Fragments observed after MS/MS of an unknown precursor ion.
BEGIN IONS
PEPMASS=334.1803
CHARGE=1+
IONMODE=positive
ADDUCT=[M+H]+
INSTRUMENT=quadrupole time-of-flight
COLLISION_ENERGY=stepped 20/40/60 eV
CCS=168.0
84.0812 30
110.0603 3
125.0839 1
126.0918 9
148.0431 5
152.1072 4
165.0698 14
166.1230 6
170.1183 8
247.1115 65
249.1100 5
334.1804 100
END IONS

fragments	247.1115 C10H19N2O3S+; 170.1183 C9H16NO2+; 166.1230 C10H16NO+; 126.0918 C7H12NO+; 84.0812 C5H10N+
neutral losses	C4H9NO (morpholine) to 247.1115
formula	C14H27N3O4S
smiles	NS(=O)(=O)C1CCCN(C(=O)CCCCN2CCOCC2)C1
